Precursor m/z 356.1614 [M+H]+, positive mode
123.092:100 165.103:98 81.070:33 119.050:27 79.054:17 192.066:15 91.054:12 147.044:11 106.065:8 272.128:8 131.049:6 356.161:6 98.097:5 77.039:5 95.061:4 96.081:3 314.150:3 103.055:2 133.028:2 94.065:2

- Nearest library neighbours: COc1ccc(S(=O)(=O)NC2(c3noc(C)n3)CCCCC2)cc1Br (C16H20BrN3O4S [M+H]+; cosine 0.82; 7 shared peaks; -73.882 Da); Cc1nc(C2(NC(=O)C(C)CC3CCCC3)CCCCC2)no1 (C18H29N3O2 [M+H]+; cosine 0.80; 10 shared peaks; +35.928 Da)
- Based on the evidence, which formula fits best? C19H21N3O4
- Composition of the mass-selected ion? C19H22N3O4+
- Which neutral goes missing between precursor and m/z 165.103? C10H9NO3
- Propose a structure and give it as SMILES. Cc1nc(C2(NC(=O)C3Cc4ccccc4C(=O)O3)CCCCC2)no1
- Which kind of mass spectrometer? Bruker timsTOF Pro 2
- Which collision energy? 20/40/60 eV combined
- CCS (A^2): 182.8
